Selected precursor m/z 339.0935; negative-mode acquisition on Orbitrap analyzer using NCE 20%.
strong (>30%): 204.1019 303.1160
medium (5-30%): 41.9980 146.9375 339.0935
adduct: [M+Cl]-
formula: C16H20N2O2S
rdbe: 8
smiles: CC(O)(CCc1ccccc1)CNC(=O)Nc1cccs1
